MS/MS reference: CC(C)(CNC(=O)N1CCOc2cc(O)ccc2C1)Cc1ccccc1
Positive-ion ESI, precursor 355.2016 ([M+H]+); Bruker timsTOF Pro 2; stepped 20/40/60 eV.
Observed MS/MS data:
High, 30-100%: [166.087 [C9H12NO2+]]
Mid, 5-30%: [123.045 [C7H7O2+], 137.061 [C8H9O2+], 149.061 [C9H9O2+], 233.165 [C14H21N2O+], 355.202 [C21H27N2O3+]]
